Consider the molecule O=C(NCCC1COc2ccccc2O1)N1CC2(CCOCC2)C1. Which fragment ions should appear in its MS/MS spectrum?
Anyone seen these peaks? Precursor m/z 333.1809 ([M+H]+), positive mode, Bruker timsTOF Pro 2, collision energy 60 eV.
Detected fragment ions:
W below 5% | 124.0752 [C7H10NO+], 113.0734 [C5H9N2O+]
M 5-30% | 154.0871 [C8H12NO2+], 135.0450 [C8H7O2+], 121.0291 [C7H5O2+], 109.0291 [C6H5O2+], 107.0491 [C7H7O+], 96.0444 [C5H6NO+], 94.0657 [C6H8N+], 93.0707 [C7H9+], 91.0550 [C7H7+], 83.0498 [C5H7O+], 82.0645 [C5H8N+], 82.0287 [C4H4NO+], 81.0340 [C5H5O+], 80.0499 [C5H6N+], 78.0343 [C5H4N+]
S above 30% of base peak | 81.0705 [C6H9+], 79.0547 [C6H7+], 77.0390 [C6H5+]
